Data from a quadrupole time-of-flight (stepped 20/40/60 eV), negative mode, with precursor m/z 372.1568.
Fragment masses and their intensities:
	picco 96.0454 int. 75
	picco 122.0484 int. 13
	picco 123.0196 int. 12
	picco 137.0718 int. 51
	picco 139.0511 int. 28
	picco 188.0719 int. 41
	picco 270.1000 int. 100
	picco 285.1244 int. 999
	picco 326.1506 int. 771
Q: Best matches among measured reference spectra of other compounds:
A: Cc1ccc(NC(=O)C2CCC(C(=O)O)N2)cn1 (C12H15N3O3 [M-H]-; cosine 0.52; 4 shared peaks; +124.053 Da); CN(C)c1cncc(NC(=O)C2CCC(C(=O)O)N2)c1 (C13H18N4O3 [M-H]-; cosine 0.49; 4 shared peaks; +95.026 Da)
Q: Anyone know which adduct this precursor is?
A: [M+HCOO]-
Q: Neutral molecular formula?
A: C18H21N3O3
Q: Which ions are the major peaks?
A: 326.1506 C18H20N3O3-, 285.1244 C16H17N2O3-, 188.0719 C11H10NO2-, 137.0718 C7H9N2O-, 96.0454 C5H6NO-
Q: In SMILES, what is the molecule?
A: c1cccc2c1COC(CNC(=O)Nc1c(C)noc1C1CC1)C2
